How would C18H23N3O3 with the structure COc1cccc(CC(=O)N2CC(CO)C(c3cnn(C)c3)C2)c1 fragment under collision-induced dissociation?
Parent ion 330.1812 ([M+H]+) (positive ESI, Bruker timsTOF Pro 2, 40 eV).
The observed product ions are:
77.0394 3
83.0610 8
91.0551 10
94.0659 3
95.0616 18
100.0766 2
106.0658 4
121.0655 100
121.0773 13
133.0767 3
135.0925 29
147.0926 15
153.1030 90
164.1191 12
165.1034 4
182.1297 35
